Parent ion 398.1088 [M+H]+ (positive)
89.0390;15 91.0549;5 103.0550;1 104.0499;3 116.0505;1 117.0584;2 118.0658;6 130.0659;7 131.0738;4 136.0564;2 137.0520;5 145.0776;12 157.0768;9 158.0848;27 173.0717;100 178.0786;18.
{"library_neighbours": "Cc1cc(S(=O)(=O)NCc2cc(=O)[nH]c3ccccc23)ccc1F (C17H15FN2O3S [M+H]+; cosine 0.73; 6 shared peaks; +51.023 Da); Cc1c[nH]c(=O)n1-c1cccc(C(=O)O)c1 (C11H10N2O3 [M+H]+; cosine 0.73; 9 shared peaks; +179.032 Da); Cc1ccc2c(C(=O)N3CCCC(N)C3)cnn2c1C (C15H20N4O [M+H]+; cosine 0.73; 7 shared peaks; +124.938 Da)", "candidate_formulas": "C15H19ClF3N3O4 (-0.2 ppm), C19H16FN5O2S (+1.6 ppm), C15H18F3NO8 (+7.7 ppm); 169 CHNOPSFCl formulas within 10 ppm", "formula": "C19H16FN5O2S", "smiles": "Cn1c(-c2ccccc2F)nnc1S(=O)(=O)Cc1ccc(-n2ccnc2)cc1", "instrument": "Bruker timsTOF Pro 2", "collision_energy": "60 eV", "ccs": "197.4"}
